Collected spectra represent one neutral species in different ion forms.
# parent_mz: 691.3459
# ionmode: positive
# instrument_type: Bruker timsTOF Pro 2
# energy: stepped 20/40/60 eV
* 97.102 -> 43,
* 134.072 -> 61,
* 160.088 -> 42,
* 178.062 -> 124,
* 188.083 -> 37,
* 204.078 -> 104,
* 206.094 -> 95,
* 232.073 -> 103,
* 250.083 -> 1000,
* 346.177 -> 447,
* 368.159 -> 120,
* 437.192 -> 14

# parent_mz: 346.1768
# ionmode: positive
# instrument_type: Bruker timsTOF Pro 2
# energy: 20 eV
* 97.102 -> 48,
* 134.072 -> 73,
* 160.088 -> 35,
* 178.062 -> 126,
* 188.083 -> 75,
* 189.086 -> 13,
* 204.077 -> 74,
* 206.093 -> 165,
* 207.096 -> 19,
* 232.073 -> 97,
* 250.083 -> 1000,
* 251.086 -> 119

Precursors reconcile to 345.1693 from 691.3459 as [2M+H]+; 345.1695 from 346.1768 as [M+H]+.
Formula	C18H23N3O4
Fragments	from the [2M+H]+ precursor, 346.177 C18H24N3O4+, 250.083 C11H12N3O4+, 232.073 C11H10N3O3+, 204.078 C10H10N3O2+, 178.062 C8H8N3O2+
Name	2-[(3-methylcyclohexyl)oxy]-N-[3-(5-oxo-4,5-dihydro-1,2,4-oxadiazol-3-yl)phenyl]propanamide
Smiles	CC1CCCC(OC(C)C(=O)Nc2cccc(-c3noc(=O)[nH]3)c2)C1
